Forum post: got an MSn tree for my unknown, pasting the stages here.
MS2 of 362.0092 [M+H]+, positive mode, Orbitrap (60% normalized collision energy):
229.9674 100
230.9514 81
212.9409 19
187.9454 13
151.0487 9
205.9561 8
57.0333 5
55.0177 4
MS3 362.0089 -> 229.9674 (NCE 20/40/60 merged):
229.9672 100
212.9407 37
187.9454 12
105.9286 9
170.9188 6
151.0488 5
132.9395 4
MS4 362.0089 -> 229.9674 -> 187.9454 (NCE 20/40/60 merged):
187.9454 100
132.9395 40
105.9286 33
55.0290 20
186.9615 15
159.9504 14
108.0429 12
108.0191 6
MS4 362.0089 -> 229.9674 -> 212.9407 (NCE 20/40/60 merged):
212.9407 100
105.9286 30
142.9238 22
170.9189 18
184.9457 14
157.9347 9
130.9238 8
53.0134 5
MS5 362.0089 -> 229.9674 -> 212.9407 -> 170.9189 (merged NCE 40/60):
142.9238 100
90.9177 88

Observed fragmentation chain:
C10H13BrN5O5+ -(C5H8O4)-> C5H5BrN5O+ -(CH2N2)-> C4H3BrN3O+
C10H13BrN5O5+ -(C5H8O4)-> C5H5BrN5O+ -(H3N)-> C5H2BrN4O+ -(CH2N2)-> C4BrN2O+
FORMULA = C10H12BrN5O5
CLASS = Nucleosides, nucleotides, and analogues / Purine nucleosides
NAME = 8-Bromoguanosine
SMILES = Nc1nc(=O)c2nc(Br)n(C3OC(CO)C(O)C3O)c2[nH]1
